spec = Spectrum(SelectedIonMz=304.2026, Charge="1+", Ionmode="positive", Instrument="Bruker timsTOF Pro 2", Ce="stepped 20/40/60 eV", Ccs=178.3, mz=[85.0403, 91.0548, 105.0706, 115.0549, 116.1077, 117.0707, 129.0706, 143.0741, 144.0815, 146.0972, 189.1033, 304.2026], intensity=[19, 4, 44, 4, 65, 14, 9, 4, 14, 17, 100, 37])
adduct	[M+H]+
formula	C17H25N3O2
smiles	CC(C)(O)C1CN(C(=O)NCC2Cc3ccccc3CN2)C1
name	3-(2-hydroxypropan-2-yl)-N-[(1,2,3,4-tetrahydroisoquinolin-3-yl)methyl]azetidine-1-carboxamide
